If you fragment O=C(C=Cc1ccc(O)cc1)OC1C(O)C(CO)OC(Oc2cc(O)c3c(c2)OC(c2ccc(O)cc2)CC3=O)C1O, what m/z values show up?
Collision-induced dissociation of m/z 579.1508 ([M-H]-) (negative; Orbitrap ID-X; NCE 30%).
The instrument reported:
(357.059 5) [C18H13O8-] | (327.049 7) [C17H11O7-] | (309.038 3) [C17H9O6-] | (307.081 15) [C15H15O7-] | (271.060 100) [C15H11O5-] | (187.039 3) [C11H7O3-] | (163.040 13) [C9H7O3-] | (151.003 11) [C7H3O4-] | (145.029 33) [C9H5O2-] | (119.050 3) [C8H7O-]
